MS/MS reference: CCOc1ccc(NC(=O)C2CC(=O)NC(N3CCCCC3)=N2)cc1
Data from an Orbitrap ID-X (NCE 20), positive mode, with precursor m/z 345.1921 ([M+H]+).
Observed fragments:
# abundant (>30%)
345.1924
# less abundant (5-30%)
208.1084; 166.0977; 128.1182
